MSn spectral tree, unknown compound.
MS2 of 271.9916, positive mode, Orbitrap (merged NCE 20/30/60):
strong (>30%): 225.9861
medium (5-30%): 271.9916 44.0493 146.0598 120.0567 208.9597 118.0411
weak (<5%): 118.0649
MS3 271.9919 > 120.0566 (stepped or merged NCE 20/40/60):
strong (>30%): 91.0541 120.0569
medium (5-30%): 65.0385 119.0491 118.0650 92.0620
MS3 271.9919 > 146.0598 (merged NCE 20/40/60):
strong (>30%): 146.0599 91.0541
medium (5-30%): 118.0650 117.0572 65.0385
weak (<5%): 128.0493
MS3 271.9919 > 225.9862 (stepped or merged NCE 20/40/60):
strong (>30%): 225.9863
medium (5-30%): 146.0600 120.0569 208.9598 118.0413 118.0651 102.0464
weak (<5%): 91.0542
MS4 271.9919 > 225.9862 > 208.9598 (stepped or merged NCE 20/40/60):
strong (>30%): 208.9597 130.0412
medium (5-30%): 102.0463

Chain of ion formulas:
C10H11BrNO3+ -(C2H3BrNO2)-> C8H8O+
C10H11BrNO3+ -(CH3BrO2)-> C9H8NO+
C10H11BrNO3+ -(CH2O2)-> C9H9BrNO+ -(H3N)-> C9H6BrO+
{"adduct": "[M+H]+", "formula": "C10H10BrNO3", "smiles": "O=C(O)C1NCCOc2ccc(Br)cc21"}
